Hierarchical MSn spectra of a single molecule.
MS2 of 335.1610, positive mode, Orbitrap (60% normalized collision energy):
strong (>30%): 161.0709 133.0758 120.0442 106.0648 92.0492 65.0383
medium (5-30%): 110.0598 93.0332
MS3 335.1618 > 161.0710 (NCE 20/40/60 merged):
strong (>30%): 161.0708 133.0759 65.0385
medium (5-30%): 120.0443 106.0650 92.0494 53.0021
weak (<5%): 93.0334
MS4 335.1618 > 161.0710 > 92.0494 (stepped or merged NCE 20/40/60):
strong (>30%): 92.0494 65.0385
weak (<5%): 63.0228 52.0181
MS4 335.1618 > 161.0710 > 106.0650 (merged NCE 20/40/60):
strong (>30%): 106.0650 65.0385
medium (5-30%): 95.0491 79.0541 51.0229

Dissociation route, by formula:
C18H19N6O+ -(C9H10N4)-> C9H9N2O+ -(C3H3NO)-> C6H6N+
C18H19N6O+ -(C9H10N4)-> C9H9N2O+ -(C2HNO)-> C7H8N+
1. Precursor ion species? [M+H]+
2. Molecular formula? C18H18N6O
3. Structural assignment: Cc1ncc(C(=O)Nc2ccc(Cn3cncn3)cc2)c(C2CC2)n1
